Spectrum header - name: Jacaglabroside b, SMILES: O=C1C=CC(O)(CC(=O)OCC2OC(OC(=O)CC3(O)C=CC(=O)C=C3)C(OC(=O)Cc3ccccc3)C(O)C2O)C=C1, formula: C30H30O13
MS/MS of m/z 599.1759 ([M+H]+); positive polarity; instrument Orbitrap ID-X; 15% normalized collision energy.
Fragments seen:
91.0544:400 127.0392:577 145.0498:229 151.0393:214 187.0605:257 241.0865:124 245.0812:129 249.0765:125 263.0918:282 277.0713:184 281.1026:415 305.1027:623 311.0897:373 395.1132:228 413.1236:440 431.1338:999
